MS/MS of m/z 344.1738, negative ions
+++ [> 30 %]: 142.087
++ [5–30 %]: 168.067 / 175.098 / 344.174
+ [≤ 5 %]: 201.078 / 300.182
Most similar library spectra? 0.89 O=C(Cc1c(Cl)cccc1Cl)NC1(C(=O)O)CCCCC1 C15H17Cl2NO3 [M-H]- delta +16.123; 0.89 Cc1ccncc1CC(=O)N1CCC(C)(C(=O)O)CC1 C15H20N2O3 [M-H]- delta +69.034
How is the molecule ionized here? [M-H]-
What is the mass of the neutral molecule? 345.1801
Possible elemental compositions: C17H23N5O3 (+2.9 ppm), C17H23F4N3 (-5.0 ppm), C13H29ClFN3O4 (-5.8 ppm), C14H24F5N3O (-8.3 ppm); 37 CHNOPSFCl formulas within 10 ppm
Neutral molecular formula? C17H23N5O3
Precursor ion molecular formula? C17H22N5O3-
Key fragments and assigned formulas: 175.098 C9H11N4-; 168.067 C8H10NO3-; 142.087 C7H12NO2-
Structure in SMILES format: CC(C)c1nnc2ccc(NC(=O)NC3CCC(C(=O)O)CC3)cn12
Instrument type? Bruker timsTOF Pro 2
Which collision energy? 20 eV
CCS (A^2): 186.2
